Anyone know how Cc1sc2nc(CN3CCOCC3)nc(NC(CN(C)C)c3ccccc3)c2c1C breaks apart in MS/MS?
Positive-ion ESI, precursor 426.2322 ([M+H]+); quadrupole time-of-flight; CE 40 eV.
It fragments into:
m/z	intensidade	atribuição
100.0759	16.0	C5H10NO+
133.0893	11.6	C9H11N+
148.1127	100.0	C10H14N+
282.1066	17.5	C16H16N3S+
294.1064	9.4	C17H16N3S+
295.1117	5.7
381.1752	30.9	C21H25N4OS+
383.1745	3.3
CCS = 203.9
